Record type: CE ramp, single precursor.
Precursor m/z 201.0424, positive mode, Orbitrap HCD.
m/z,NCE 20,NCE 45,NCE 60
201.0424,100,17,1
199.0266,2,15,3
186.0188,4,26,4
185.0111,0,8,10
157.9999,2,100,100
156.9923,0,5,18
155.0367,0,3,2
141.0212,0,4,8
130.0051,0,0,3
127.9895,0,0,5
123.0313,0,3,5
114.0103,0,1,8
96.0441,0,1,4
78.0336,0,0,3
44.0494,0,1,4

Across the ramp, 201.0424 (C8H10ClN2O2+) is the base peak at the low end and 157.9999 (C6H5ClNO2+) at the high end.
Ion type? [M+H]+
Annotate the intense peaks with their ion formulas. 186.0188 C7H7ClN2O2+, 157.9999 C6H5ClNO2+, 156.9923 C6H4ClNO2+
Anyone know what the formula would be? C8H9ClN2O2
Deduced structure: CN(C)c1ncc(C(=O)O)cc1Cl
Q: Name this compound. 5-chloro-6-(dimethylamino)pyridine-3-carboxylic acid
